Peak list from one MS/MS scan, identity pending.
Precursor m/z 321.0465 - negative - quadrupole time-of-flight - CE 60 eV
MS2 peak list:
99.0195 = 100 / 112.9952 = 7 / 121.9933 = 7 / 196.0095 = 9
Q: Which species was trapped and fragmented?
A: [M-H]-
Q: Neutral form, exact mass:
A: 322.0536
Q: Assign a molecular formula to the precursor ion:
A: C13H10FN4O3S-
Q: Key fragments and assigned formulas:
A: 99.0195 C3H3N2O2-
Q: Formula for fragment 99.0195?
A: C3H3N2O2-
Q: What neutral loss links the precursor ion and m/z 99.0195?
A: C10H7FN2OS
Q: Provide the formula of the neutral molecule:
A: C13H11FN4O3S
Q: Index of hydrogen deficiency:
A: 10
Q: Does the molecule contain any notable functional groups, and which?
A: amide, benzene ring, thiazole, aryl fluoride
Q: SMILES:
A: C(N)(=O)C(NC(=O)c1cnc(-c2ccccc2F)s1)C(N)=O
Q: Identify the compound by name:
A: 2-{[2-(2-fluorophenyl)-1,3-thiazol-5-yl]formamido}propanediamide
